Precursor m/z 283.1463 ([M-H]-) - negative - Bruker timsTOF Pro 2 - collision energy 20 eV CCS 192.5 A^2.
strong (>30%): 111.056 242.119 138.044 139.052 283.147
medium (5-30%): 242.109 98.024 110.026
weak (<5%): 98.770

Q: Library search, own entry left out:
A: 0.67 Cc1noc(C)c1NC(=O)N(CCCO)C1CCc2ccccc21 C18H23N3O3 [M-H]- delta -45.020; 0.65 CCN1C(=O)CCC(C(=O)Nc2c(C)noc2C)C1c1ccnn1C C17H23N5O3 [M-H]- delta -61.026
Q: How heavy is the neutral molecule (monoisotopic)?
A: 284.1525
Q: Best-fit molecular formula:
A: C17H20N2O2
Q: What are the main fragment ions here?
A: 242.119 C15H16NO2-, 242.109 C14H14N2O2-, 139.052 C6H7N2O2-, 138.044 C6H6N2O2-, 111.056 C5H7N2O-, 110.026 C5H4NO2-
Q: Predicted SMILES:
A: N(C(=O)CC1CCCc2ccccc21)c1c(C)noc1C
